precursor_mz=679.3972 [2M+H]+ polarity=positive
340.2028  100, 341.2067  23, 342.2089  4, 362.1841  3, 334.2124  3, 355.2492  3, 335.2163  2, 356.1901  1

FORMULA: C20H25N3O2
INSTRUMENT: Bruker timsTOF Pro 2
COLLISION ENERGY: 20 eV
CCS: 263.8
